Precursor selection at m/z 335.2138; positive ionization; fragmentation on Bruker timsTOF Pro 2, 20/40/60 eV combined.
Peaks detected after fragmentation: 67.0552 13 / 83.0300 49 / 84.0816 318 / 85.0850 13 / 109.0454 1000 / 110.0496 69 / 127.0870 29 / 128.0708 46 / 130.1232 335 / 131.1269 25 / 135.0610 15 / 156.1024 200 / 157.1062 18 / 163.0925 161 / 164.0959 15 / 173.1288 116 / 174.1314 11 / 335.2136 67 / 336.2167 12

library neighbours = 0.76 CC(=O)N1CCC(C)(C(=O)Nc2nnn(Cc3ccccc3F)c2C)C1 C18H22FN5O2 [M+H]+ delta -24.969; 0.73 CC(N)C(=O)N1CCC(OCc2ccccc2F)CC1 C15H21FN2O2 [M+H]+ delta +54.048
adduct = [M+H]+
neutral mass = 334.2057
formula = C19H27FN2O2
diagnostic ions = 109.0454 = fluorobenzyl; 84.0816 = tetrahydropyridinium (piperidine type)
groups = urea, benzene ring, piperidine, aryl fluoride
smiles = CCOC1CCN(C(=O)NC(c2ccc(F)cc2)C2CCC2)CC1
name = N-[cyclobutyl(4-fluorophenyl)methyl]-4-ethoxypiperidine-1-carboxamide
